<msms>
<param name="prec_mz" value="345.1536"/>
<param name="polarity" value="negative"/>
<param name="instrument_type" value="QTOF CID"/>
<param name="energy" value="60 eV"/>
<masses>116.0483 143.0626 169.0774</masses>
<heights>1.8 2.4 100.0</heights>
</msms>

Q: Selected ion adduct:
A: [M-H]-
Q: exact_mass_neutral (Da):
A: 346.1605
Q: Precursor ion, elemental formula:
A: C18H19F2N4O-
Q: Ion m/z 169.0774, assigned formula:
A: C11H9N2-
Q: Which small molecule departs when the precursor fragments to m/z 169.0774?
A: C7H10F2N2O
Q: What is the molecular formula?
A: C18H20F2N4O
Q: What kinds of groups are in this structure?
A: amide, tertiary amine, benzene ring, pyrrolidine, pyrimidine
Q: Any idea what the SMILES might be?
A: Cc1nc(-c2ccccc2)ncc1C(=O)NC1CCN(CC(F)F)C1
